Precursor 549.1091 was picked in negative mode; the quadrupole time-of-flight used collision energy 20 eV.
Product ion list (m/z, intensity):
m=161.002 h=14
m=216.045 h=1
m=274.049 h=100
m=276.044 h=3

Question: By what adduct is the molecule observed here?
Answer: [2M-H]-
Question: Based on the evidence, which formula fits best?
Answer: C9H13N3O5S
Question: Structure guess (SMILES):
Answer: C=CCN(CC(=O)O)S(=O)(=O)c1c(N)noc1C
